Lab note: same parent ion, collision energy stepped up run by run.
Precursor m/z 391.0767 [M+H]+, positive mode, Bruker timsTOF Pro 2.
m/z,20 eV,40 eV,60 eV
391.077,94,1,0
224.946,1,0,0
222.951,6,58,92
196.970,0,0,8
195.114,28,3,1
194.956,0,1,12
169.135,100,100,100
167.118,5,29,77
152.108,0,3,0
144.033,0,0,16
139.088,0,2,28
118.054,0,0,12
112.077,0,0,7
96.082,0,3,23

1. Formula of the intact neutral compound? C17H19BrN4O2
2. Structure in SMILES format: CN1CCC2(CCN(C(=O)c3c[nH]c4ncc(Br)cc34)CC2)C1=O
